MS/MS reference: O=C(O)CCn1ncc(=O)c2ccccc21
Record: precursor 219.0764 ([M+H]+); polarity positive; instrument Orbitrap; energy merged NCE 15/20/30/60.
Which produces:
strong (>30%): 219.0764 [C11H11N2O3+] 92.0491 147.0550 [C8H7N2O+]
medium (5-30%): 65.0382
weak (<5%): 91.0538 159.0065
